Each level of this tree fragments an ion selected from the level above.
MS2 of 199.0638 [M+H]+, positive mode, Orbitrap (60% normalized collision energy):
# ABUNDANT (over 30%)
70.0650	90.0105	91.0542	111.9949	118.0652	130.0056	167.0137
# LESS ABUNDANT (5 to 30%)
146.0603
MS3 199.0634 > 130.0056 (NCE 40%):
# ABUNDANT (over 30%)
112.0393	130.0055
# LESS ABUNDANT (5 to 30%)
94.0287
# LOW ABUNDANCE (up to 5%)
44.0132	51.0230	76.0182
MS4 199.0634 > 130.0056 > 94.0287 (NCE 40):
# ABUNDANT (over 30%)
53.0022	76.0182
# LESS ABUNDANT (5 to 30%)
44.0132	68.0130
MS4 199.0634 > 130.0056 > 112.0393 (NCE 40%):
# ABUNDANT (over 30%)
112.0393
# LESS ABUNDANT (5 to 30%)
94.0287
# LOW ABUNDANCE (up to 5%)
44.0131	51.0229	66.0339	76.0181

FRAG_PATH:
C9H12ClN2O+ -(C4H7N)-> C5H5ClNO+ -(ClH)-> C5H4NO+
Predicted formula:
C9H11ClN2O
Name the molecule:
Tebanicline
Which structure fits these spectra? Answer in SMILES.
Clc1ccc(OCC2CCN2)cn1
